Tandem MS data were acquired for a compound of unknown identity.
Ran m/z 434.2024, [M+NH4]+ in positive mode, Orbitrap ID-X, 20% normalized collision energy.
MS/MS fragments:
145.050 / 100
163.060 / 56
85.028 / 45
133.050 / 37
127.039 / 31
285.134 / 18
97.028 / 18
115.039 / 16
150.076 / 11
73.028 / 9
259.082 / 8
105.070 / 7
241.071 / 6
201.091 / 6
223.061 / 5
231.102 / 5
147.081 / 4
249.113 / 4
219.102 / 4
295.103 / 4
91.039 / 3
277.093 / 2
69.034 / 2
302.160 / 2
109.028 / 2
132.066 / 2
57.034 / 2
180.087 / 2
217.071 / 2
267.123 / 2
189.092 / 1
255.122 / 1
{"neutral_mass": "416.1682", "fragments": "163.060 C6H11O5+, 145.050 C6H9O4+, 85.028 C4H5O2+", "formula": "C19H28O10", "class": "Organooxygen compounds / Carbohydrates and carbohydrate conjugates", "groups": "alcohol; glycoside; benzene ring", "smiles": "c1ccc(CCOC2OC(COC3OCC(O)C(O)C3O)C(O)C(O)C2O)cc1", "name": "2-Phenylethyl beta-primeveroside"}
